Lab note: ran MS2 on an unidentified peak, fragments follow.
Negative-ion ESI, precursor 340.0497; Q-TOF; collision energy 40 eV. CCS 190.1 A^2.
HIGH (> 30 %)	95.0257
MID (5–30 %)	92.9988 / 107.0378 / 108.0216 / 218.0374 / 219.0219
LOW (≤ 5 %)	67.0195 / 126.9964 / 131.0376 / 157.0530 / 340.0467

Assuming [M-H]-, what neutral mass results? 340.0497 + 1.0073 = 341.0570 Da.
Formula: C17H12ClN3O3, +0.8 ppm, RDBE 13 (one of 101 candidates at 10 ppm).
Given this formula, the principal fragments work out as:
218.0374 C12H9ClNO-, loss of C5H2N2O2
95.0257 C4H3N2O-, loss of C13H8ClNO2
We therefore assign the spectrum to c1cc(Oc2cccc(Cl)c2)ccc1NC(=O)c1ccc(=O)[nH]n1, a compound of formula C17H12ClN3O3.
